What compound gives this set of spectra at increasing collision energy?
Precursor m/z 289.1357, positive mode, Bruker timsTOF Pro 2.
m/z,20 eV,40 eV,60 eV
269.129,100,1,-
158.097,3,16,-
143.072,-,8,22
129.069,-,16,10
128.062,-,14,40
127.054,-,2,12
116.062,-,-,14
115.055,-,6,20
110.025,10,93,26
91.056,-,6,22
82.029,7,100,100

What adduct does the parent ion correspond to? [M+H]+. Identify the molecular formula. C16H17FN2O2. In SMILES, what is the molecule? Cc1cc(C(=O)N2CCC(F)(c3ccccc3C)C2)on1.
